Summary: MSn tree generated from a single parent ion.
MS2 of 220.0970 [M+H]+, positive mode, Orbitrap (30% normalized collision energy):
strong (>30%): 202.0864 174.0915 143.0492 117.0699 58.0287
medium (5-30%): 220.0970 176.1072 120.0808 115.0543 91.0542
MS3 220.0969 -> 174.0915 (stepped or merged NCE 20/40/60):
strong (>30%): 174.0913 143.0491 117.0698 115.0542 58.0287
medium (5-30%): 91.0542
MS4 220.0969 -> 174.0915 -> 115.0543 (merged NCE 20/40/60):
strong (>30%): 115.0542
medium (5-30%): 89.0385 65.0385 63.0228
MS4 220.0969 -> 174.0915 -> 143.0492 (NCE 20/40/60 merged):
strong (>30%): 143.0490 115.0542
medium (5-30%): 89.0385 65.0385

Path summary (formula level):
C12H14NO3+ -(CH2O2)-> C11H12NO+ -(C2H5NO)-> C9H7+
C12H14NO3+ -(CH2O2)-> C11H12NO+ -(CH5N)-> C10H7O+
Formula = C12H13NO3
Smiles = CN1C(=O)CC(C(=O)O)C1c1ccccc1
